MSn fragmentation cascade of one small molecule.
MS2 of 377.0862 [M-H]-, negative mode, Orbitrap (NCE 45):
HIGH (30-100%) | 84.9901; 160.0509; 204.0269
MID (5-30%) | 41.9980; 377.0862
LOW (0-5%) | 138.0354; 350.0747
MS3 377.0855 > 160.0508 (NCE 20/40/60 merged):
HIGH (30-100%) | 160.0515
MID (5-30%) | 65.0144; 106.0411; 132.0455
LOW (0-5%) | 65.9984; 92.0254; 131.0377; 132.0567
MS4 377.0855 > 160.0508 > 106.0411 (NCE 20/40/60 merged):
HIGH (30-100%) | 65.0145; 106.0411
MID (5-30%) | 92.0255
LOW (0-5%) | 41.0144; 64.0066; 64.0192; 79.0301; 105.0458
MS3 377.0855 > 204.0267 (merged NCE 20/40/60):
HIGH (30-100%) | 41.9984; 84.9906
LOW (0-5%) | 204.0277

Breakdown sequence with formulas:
C17H12F3N4O3- -(C9H6F3NO2)-> C8H6N3O- -(C3H2O)-> C5H4N3-
- Give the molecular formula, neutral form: C17H13F3N4O3
- In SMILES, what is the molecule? O=C(c1cccc(OC(F)(F)F)c1)N1CCc2nc3cc[nH]n3c(=O)c2C1
